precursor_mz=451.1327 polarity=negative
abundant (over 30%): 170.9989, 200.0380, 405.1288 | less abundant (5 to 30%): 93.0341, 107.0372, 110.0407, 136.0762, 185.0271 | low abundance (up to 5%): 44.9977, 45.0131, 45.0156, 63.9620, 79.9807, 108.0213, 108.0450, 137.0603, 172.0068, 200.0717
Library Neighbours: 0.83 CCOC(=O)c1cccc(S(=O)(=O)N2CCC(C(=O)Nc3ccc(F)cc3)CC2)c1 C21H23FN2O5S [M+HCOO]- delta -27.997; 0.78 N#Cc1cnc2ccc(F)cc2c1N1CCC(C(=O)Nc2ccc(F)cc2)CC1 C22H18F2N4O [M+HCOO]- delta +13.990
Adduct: [M+HCOO]-
Neutral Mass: 406.1363
Formula: C20H23FN2O4S
Fragments: 405.1288 C20H22FN2O4S-, 200.0380 C8H10NO3S-, 185.0271 C8H9O3S-, 170.9989 C6H5NO3S-, 110.0407 C6H5FN-, 107.0372 C6H5NO-, 93.0341 C6H5O-, 63.9620 O2S-
Smiles: c1cc(NC(=O)C2CCN(S(=O)(=O)c3cccc(OCC)c3)CC2)ccc1F
Instrument: Orbitrap ID-X
Collision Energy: merged NCE 15/20/60
